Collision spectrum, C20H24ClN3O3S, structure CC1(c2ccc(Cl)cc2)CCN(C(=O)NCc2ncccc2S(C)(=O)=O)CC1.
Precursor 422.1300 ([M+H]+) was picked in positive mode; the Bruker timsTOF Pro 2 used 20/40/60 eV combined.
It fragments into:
80.0499 2
98.0970 3
108.0448 7
115.0547 3
116.0621 3
125.0156 4
151.0311 14
165.0469 3
170.0273 67
193.0773 3
194.0737 5
210.1048 91
213.0333 100
236.0839 7
422.1303 24
